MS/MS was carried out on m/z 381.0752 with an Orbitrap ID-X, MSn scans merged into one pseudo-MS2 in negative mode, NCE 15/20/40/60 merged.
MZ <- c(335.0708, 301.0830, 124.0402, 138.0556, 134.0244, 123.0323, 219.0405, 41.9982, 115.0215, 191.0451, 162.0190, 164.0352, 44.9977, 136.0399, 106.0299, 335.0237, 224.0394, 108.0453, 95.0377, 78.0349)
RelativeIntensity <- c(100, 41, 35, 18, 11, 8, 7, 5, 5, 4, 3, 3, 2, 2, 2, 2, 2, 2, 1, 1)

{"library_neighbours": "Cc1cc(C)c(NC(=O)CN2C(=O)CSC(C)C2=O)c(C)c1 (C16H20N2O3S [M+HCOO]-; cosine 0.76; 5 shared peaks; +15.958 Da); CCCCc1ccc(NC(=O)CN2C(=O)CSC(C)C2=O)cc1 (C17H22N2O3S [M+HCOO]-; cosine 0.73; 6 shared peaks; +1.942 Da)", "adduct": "[M+HCOO]-", "neutral_mass": "336.0780", "formula": "C15H16N2O5S", "fragments": "335.0708 C15H15N2O5S-; 301.0830 C15H13N2O5-; 219.0405 C10H7N2O4-; 138.0556 C7H8NO2-; 134.0244 C7H4NO2-; 124.0402 C6H6NO2-; 123.0323 C6H5NO2-; 41.9982 CNO-", "smiles": "CC1SC(C)C(=O)N(CC(=O)Nc2ccc3c(c2)OCO3)C1=O"}
